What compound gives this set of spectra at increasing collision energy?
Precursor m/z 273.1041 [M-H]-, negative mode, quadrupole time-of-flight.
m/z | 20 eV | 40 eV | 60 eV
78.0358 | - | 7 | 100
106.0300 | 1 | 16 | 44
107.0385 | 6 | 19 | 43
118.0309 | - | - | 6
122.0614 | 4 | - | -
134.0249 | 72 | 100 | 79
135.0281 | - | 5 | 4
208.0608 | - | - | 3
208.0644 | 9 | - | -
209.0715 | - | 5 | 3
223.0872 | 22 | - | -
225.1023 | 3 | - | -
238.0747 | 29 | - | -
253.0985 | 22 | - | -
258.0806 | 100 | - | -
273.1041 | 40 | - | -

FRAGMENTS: 258.0806 C14H11FN2O2-, 253.0985 C15H13N2O2-, 238.0747 C14H10N2O2-, 223.0872 C14H11N2O-, 134.0249 C7H4NO2-, 106.0300 C6H4NO-
FORMULA: C15H15FN2O2
SMILES: COc1ccc(NC(=O)CNc2ccccc2F)cc1
